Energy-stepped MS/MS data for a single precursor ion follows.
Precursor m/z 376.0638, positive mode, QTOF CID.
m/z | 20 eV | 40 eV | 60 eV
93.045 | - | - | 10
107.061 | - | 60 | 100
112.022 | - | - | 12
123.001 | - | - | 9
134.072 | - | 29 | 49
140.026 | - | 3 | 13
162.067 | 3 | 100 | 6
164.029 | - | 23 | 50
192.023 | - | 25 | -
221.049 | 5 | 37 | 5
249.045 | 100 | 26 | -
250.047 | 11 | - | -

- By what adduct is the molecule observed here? [M+H]+
- Identify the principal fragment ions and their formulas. 249.045 C10H9N4O2S+; 221.049 C9H9N4OS+; 192.023 C8H6N3OS+; 140.026 C7H7ClN+
- Predicted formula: C16H14ClN5O2S
- What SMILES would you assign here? c1(Cl)cccc(NC(=O)CSc2nc3nc(C)c(C)nc3c(=O)[nH]2)c1
